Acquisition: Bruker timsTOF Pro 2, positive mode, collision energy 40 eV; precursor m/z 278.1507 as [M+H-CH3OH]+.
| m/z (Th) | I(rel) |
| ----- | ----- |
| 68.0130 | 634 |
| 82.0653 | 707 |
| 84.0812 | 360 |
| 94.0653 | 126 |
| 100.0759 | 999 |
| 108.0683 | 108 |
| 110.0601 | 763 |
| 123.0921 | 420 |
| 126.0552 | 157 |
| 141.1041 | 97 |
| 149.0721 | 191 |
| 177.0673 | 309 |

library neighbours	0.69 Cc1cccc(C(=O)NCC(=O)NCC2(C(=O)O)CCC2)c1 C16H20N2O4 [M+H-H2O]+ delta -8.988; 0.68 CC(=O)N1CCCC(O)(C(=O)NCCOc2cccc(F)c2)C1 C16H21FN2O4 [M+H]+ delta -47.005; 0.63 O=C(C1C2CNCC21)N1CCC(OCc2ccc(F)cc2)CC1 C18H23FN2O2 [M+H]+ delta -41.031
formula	C15H23N3O4
smiles	CNC(=O)C1(COC)CCCN1C(=O)c1cc(C(C)C)no1
